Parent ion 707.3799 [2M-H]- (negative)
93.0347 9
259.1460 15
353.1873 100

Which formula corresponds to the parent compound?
C21H26N2O3
Main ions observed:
353.1873 C21H25N2O3-, 259.1460 C15H19N2O2-, 93.0347 C6H5O-
Suggested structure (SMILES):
CC(C)C(CNC(=O)CNC(=O)c1ccc(O)cc1)Cc1ccccc1
Identity:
N-(2-benzyl-3-methylbutyl)-2-[(4-hydroxyphenyl)formamido]acetamide
MS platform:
Bruker timsTOF Pro 2
Collision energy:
20/40/60 eV combined
CCS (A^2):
263.3
